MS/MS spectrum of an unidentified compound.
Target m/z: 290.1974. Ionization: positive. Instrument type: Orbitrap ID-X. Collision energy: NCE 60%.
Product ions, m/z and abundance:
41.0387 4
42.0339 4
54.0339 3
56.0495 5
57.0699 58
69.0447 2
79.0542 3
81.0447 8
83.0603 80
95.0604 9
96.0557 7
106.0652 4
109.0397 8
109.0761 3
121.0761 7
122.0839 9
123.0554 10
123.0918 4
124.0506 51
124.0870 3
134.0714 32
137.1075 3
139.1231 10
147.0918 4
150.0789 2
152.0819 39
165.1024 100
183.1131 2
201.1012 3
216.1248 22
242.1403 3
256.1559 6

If [M+H]+ is correct, the neutral compound is 290.1974 - 1.0073 = 289.1901 Da.
5 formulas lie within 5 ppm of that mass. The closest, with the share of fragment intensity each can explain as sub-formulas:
C15H23N5O -0.5 ppm, 98%
C10H23F4N5 +4.0 ppm, 19%
C12H24FN5O2 -4.4 ppm, 43%
The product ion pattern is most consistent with C15H23N5O (mass error -0.5 ppm, RDBE 7).
Assign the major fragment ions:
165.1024 C9H13N2O+, loss of C6H11N3
152.0819 C7H10N3O+, loss of C8H14N2
124.0506 C5H6N3O+, loss of C10H18N2
83.0603 C4H7N2+, loss of C11H17N3O
57.0699 C4H9+, loss of C11H15N5O; butyl cation
These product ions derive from CCc1[nH]nc(NC(=O)c2cc(C(C)(C)C)nn2C)c1C, molecular formula C15H23N5O.
